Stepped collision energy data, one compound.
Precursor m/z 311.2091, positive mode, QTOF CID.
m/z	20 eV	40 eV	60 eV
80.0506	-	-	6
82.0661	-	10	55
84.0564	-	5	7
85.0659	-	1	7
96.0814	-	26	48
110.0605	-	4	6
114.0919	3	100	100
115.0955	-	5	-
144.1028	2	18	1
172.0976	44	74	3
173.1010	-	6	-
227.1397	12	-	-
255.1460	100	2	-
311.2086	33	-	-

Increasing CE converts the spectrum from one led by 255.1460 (C11H19N4O3+) to one led by 114.0919 (C6H12NO+).
Ion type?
[M+H]+
Base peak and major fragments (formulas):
255.1460 C11H19N4O3+, 172.0976 C8H14NO3+, 144.1028 C7H14NO2+, 114.0919 C6H12NO+, 96.0814 C6H10N+, 82.0661 C5H8N+
Proposed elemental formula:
C15H26N4O3
What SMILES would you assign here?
COCC1(C(=O)OC(C)(C)C)CCCN1Cc1cnnn1C
